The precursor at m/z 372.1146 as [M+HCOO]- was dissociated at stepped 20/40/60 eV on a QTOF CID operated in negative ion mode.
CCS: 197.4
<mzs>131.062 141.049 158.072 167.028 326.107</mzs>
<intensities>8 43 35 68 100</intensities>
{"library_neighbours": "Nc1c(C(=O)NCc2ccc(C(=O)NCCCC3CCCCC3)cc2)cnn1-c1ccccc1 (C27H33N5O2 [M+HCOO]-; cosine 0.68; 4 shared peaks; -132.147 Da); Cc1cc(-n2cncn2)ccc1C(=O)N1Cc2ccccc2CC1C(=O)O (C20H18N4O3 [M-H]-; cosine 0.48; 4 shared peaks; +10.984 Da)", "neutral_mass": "327.1154", "formula": "C16H17N5OS", "groups": "urea; benzene ring; pyrazole; thiazole", "smiles": "Cc1nc(C(C)NC(=O)Nc2cnn(-c3ccccc3)c2)cs1"}
